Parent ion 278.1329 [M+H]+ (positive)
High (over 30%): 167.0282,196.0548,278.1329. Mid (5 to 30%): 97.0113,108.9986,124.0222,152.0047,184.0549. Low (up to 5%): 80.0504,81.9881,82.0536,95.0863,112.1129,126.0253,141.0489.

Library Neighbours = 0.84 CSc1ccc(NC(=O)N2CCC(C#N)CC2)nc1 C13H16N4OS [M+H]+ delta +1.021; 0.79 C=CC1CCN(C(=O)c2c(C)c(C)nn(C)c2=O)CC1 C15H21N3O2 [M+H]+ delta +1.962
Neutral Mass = 277.1249
Formula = C14H19N3OS
Fragments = 196.0548 C8H10N3OS+, 167.0282 C7H7N2OS+, 124.0222 C6H6NS+
Rdbe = 7
Groups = urea, thioether, pyridine, piperidine, pyrrolidine
Smiles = CC1(C)C2CN(C(=O)Nc3ccc(SC)cn3)CC21
Instrument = Bruker timsTOF Pro 2
Collision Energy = stepped 20/40/60 eV
Ccs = 168.0
